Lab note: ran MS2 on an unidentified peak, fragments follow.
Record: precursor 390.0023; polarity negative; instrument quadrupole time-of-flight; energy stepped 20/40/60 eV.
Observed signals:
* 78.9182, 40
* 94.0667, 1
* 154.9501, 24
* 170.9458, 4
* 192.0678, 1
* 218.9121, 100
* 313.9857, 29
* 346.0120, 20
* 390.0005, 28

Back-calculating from [M-H]-, 390.0023 + 1.0073 yields a neutral mass of 391.0096 Da.
Elemental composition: C14H18BrNO5S, +1.7 ppm, RDBE 6.
Product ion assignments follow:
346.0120 C13H17BrNO3S-, loss of carbon dioxide (CO2)
313.9857 C12H13BrNO2S-, loss of C2H4O3
218.9121 C6H4BrO2S-, loss of C8H13NO3
154.9501 C6H4Br-, loss of C8H13NO5S
78.9182 Br-, loss of C14H17NO5S; bromide
Observed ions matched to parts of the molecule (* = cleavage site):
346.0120 *c1ccc(S(=O)(=O)N2CCC(OC)C(C)C2)c(Br)c1
313.9857 *c1ccc(S(=O)(=O)N2CCC(*)C(C)C2)c(Br)c1
218.9121 *c1ccc(S(*)(=O)=O)c(Br)c1
154.9501 *c1ccc(*)c(Br)c1
The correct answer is 3-bromo-4-[(4-methoxy-3-methylpiperidin-1-yl)sulfonyl]benzoic acid, C14H18BrNO5S, SMILES COC1CCN(S(=O)(=O)c2ccc(C(=O)O)cc2Br)CC1C.
Any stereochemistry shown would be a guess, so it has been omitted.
